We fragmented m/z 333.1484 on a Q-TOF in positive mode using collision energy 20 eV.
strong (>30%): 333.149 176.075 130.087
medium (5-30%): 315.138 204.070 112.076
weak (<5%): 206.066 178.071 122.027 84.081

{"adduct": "[M+H]+", "neutral_mass": "332.1406", "fragments": "315.138 C14H23N2O4S+, 204.070 C8H14NO3S+, 176.075 C7H14NO2S+, 130.087 C6H12NO2+, 122.027 C3H8NO2S+, 112.076 C6H10NO+, 84.081 C5H10N+", "neutral_losses": "H2O (water) to 315.138", "formula": "C14H24N2O5S", "rdbe": "4", "groups": "carboxylic acid, amide, sulfonamide, piperidine", "smiles": "C1(C(=O)O)CCCN(C(=O)C2CCN(S(=O)(=O)CC)CC2)C1"}
